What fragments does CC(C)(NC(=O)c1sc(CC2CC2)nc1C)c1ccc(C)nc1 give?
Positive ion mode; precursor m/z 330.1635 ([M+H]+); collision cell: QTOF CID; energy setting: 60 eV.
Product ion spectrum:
{77.0390 [11] 78.0344 [12] 79.0549 [5] 91.0546 [8] 93.0576 [16] 94.0657 [91] 106.0657 [36] 108.0812 [10] 112.0219 [4] 117.0579 [5] 118.0653 [16] 119.0728 [8] 120.0809 [19] 132.0817 [7] 134.0967 [100] 135.0932 [67] 152.0533 [18] 156.0355 [5] 180.0484 [8] 183.0918 [5]}
